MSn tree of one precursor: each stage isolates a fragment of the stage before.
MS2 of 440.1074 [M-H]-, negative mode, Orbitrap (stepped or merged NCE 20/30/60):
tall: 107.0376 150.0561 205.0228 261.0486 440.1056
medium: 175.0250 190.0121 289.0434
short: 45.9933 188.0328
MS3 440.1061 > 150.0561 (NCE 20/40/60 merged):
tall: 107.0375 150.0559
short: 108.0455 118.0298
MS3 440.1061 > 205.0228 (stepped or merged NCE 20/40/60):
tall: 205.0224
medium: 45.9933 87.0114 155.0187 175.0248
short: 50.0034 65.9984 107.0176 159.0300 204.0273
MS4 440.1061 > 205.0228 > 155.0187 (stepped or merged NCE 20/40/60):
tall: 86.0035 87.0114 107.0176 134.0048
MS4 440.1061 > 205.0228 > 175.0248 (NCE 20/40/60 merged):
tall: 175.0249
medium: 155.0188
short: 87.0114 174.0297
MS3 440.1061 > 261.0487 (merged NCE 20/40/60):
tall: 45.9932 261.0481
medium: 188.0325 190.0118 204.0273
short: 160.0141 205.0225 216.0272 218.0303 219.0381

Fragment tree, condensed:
C19H17F3N3O6- -(C11H9F3N2O4)-> C8H8NO2-
C19H17F3N3O6- -(C12H13NO4)-> C7H4F3N2O2- -(FHNO)-> C7H3F2NO-
C19H17F3N3O6- -(C12H13NO4)-> C7H4F3N2O2- -(NO)-> C7H4F3NO-
C19H17F3N3O6- -(C9H9NO3)-> C10H8F3N2O3-
1. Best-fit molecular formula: C19H18F3N3O6
2. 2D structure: FC(F)(F)c1cc(NC(=O)C(C)(O)COc2ccc(NC(C)=O)cc2)ccc1[N+](=O)[O-]
3. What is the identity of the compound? Andarine
